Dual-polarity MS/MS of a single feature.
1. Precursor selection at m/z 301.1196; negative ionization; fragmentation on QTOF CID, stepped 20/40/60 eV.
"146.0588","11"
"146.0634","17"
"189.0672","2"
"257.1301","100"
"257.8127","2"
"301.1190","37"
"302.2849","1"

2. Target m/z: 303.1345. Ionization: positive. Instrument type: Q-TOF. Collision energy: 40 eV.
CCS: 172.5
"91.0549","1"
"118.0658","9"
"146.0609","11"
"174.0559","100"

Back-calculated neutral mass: 302.1269 from 301.1196 as [M-H]-, 302.1272 from 303.1345 as [M+H]+.
1. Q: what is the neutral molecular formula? C16H18N2O4
2. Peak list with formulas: from the [M+H]+ precursor, 174.0559 C10H8NO2+; 146.0609 C9H8NO+; 118.0658 C8H8N+
3. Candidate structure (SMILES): O=C1CCc2cc(C(=O)N3CCCC(C(=O)O)C3)ccc2N1
